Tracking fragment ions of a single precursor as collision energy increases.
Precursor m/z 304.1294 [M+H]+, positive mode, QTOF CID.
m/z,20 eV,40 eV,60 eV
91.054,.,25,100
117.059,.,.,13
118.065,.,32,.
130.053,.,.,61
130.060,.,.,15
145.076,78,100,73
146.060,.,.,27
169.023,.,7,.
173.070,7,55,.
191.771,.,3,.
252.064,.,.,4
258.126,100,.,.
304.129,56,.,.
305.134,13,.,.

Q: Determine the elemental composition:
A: C15H17N3O4
Q: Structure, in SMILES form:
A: Cn1nc(CC(=O)NC2CCOC2C(=O)O)c2ccccc21
